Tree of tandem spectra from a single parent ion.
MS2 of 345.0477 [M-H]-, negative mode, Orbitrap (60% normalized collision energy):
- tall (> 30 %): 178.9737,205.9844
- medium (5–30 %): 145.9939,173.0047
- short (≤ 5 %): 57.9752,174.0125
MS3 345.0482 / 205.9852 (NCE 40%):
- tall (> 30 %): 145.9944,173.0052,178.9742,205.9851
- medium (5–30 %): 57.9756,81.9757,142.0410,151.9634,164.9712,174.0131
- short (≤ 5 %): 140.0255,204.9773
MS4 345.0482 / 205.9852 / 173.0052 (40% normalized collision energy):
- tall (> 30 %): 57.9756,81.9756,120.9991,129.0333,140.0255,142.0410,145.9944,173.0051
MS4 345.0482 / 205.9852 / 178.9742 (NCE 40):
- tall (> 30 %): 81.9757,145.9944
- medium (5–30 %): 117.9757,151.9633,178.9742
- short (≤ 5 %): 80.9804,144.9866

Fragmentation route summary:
C15H13N4O2S2-, minus C7H9NO2 gives C8H4N3S2-, minus HS gives C8H3N3S-
C15H13N4O2S2-, minus C7H9NO2 gives C8H4N3S2-, minus CHN gives C7H3N2S2-
1. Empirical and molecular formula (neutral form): C15H14N4O2S2
2. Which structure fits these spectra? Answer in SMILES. C=CC1OCCC1NC(=O)Nc1nc2ccc3scnc3c2s1
